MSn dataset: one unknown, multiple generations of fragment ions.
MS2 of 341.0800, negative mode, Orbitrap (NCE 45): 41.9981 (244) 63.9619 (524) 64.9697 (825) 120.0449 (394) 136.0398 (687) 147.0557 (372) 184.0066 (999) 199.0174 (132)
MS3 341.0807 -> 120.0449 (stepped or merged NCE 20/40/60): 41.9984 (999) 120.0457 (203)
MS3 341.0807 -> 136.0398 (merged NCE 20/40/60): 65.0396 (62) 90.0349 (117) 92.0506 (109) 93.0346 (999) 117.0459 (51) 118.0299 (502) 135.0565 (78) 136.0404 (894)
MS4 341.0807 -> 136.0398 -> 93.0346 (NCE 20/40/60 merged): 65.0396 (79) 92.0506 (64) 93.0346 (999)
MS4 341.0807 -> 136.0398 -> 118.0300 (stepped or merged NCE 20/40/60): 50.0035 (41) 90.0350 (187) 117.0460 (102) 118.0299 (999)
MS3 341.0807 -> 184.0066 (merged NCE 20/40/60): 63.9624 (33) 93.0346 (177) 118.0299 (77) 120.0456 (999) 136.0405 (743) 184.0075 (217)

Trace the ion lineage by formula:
C14H17N2O6S- -(C7H11NO5S)-> C7H6NO-
C14H17N2O6S- -(C7H11NO3)-> C7H6NO3S-
What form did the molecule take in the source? [M-H]-
Which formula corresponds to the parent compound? C14H18N2O6S
Which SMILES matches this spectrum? COC1(C(=O)O)CCN(S(=O)(=O)c2ccc(C(N)=O)cc2)CC1
